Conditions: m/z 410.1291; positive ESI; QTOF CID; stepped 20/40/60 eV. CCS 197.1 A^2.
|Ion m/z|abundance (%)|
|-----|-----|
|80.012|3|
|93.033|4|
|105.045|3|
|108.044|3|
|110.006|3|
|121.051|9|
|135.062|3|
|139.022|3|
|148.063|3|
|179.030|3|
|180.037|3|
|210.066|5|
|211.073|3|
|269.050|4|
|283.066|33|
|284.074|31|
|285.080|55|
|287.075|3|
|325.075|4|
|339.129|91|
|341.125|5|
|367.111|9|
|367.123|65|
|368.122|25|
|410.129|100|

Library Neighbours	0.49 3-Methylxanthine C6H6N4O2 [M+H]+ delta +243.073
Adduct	[M+H-NH3]+
Neutral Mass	426.1474
Formula	C20H22N6O3S
Fragments	367.123 C19H19N4O2S+, 339.129 C18H19N4OS+, 325.075 C16H13N4O2S+, 285.080 C14H13N4OS+, 283.066 C14H11N4OS+
Smiles	COc1ccc(-n2c(SC(C(=O)NC(N)=O)C(C)C)nnc2-c2ccncc2)cc1
